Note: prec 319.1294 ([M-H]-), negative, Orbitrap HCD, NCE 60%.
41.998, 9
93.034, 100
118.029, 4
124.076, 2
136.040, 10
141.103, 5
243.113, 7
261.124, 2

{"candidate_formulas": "C11H21ClN6O3 (+1.0 ppm), C10H21N6O4P (+1.5 ppm), C16H20N2O5 (-1.7 ppm), C8H22ClFN6O4 (-2.6 ppm), C15H26FO2PS (-2.6 ppm); 23 CHNOPSFCl formulas within 5 ppm", "formula": "C16H20N2O5", "fragments": "243.113 C14H15N2O2-, 141.103 C7H13N2O-, 136.040 C7H6NO2-, 118.029 C7H4NO-, 93.034 C6H5O-, 41.998 CNO-", "smiles": "NC(=O)C1CCCC(NC(=O)c2ccc(OCC(=O)O)cc2)C1"}
